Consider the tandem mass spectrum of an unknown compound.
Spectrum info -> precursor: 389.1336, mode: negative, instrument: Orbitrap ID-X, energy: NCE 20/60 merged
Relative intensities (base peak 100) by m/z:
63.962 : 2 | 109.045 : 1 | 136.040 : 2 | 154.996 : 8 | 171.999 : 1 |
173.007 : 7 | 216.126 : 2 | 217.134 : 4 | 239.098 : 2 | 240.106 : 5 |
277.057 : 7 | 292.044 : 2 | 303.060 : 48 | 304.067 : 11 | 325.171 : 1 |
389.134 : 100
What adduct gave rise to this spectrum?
[M-H]-
What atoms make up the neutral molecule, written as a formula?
C20H23FN2O3S
Functional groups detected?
amide; aniline nitrogen; sulfonamide; benzene ring; aryl fluoride
Candidate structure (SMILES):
Cc1cc(F)ccc1S(=O)(=O)Nc1ccc2c(c1)N(C(=O)C(C)(C)C)CC2
